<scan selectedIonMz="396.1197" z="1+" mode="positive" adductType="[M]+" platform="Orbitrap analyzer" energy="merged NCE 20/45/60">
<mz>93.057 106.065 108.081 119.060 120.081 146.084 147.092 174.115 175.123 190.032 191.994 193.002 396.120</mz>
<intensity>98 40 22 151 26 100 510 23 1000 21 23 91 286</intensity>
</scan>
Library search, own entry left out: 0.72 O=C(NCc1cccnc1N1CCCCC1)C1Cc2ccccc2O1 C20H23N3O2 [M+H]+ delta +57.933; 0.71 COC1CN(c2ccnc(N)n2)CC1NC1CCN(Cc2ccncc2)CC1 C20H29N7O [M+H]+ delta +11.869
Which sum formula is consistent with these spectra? C21H22N3OS2+
Can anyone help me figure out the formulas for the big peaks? 106.065 C7H8N+, 93.057 C6H7N+
Q: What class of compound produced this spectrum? Organoheterocyclic compounds / Benzothiazoles
SMILES: N1(C)C(=c2sc(=Cc3cccc[n+]3CC)n(CC)c2=O)Sc2ccccc21
